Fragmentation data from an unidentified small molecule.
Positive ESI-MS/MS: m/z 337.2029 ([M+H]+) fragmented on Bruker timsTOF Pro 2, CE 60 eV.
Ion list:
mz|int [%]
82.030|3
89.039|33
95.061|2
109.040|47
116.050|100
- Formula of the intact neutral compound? C20H24N4O
- Annotation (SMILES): C=CCN(Cc1cccc(C#N)c1)C(=O)c1cn(C(C)(C)C)nc1C
- Can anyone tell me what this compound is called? 1-tert-butyl-N-[(3-cyanophenyl)methyl]-3-methyl-N-(prop-2-en-1-yl)-1H-pyrazole-4-carboxamide
